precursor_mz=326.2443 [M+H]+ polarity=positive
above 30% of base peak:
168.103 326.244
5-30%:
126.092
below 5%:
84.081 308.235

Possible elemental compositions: C17H31N3O3 (+1.5 ppm), C11H32N7O2P (+4.7 ppm), C15H28FN7 (-6.1 ppm), C15H30F3N3O (+9.0 ppm), C13H27N9O (+9.7 ppm); 13 CHNOPSFCl formulas within 10 ppm
Assigned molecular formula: C17H31N3O3
Canonical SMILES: CC(=O)N1CCCCC1CC(=O)N1CCN(CC(C)(C)O)CC1
Which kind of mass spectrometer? Bruker timsTOF Pro 2
Collision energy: 20 eV
Collision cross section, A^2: 173.3
